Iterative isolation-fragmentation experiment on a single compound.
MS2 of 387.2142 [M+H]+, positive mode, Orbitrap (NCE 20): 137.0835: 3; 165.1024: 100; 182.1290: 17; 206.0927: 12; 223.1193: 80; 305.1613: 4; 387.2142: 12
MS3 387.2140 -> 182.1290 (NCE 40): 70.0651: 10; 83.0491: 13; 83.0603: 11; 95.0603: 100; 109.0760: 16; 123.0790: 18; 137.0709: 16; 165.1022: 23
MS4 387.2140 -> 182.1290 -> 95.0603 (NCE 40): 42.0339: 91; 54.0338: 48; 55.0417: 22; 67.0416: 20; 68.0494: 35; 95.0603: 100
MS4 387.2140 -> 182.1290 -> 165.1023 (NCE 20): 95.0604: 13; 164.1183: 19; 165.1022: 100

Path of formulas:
C19H27N6O3+ -(C10H11N3O2)-> C9H16N3O+ -(C4H9NO)-> C5H7N2+
C19H27N6O3+ -(C10H11N3O2)-> C9H16N3O+ -(H3N)-> C9H13N2O+
1. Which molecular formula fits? C19H26N6O3
2. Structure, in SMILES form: Cn1cc(C2OCCCC2NC(=O)Nc2ccc(N3CCOCC3)nc2)cn1
